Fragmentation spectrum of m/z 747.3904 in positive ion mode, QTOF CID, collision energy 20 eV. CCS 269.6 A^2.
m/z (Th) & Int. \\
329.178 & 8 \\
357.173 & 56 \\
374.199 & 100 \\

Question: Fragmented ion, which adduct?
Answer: [2M+H]+
Question: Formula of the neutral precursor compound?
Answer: C19H24FN5O2
Question: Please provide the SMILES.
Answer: CCCc1nc(C(=O)NC2(C(N)=O)CCCCC2)nn1-c1ccccc1F
